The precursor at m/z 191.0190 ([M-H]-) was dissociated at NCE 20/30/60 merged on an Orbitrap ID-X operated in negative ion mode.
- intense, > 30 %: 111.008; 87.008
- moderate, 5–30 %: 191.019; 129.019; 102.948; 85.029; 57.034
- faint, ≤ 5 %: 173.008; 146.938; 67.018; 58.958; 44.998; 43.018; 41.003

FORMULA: C6H8O7
NP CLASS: Fatty acids / Fatty Acids and Conjugates
GROUPS: carboxylic acid; alcohol
SMILES: O=C(O)CC(O)(CC(=O)O)C(=O)O
NAME: citric acid
REPORTED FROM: Caenorhabditis elegans, Aronia melanocarpa and 18 more
